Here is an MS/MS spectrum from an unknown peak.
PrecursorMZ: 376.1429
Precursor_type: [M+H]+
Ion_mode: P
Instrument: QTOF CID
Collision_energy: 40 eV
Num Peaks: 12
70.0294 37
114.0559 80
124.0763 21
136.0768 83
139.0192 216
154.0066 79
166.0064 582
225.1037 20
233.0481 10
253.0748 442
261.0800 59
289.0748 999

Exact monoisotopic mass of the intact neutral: 375.1350. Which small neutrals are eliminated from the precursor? C4H9NO (morpholine) to 289.0748. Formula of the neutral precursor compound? C19H22ClN3O3. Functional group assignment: amide, aniline nitrogen, benzene ring, morpholine, aryl chloride. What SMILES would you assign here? O=C(c1ccc(NCc2noc3c2CCCC3)cc1Cl)N1CCOCC1.
